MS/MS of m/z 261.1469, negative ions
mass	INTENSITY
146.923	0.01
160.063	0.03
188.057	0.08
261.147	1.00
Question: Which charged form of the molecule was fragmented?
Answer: [M-H]-
Question: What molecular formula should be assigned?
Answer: C12H18N6O
Question: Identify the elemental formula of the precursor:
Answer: C12H17N6O-
Question: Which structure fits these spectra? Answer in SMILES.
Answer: CC(Nc1ncnc2nc[nH]c12)C(=O)NC(C)(C)C
Question: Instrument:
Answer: Orbitrap ID-X
Question: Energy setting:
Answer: NCE 20%
